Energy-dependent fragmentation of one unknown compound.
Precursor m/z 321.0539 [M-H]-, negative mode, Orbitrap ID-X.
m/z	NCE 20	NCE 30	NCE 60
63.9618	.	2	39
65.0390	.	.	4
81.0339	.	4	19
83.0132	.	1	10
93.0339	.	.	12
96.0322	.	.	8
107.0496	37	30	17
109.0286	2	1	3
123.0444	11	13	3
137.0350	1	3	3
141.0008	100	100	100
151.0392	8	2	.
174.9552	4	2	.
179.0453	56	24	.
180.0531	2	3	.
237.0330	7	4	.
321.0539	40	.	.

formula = C14H14N2O5S
smiles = c1(C(C)=NNS(=O)(=O)c2ccccc2)c(O)cc(C)oc1=O
